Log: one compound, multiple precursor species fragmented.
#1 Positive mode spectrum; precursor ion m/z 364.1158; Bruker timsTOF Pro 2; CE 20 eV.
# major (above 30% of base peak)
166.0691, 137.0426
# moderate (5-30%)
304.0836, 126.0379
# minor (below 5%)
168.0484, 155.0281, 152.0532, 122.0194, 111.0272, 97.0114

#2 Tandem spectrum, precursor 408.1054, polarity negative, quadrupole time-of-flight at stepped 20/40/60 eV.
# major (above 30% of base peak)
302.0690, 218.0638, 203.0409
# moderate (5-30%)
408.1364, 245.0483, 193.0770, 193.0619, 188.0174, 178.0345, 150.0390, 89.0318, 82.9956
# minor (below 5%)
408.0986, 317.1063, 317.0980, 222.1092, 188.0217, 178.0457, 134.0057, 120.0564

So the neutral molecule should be 363.1085 from 364.1158 as [M+H]+; 363.1072 from 408.1054 as [M+HCOO]-.
Q: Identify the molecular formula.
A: C17H21N3O2S2
Q: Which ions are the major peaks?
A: from the [M+H]+ precursor, 304.0836 C16H18NOS2+, 166.0691 C9H12NS+, 137.0426 C8H9S+, 126.0379 C6H8NS+, 97.0114 C5H5S+
Q: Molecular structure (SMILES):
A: CSc1ccc(CN(C)C(=O)CC(NC(N)=O)c2cccs2)cc1
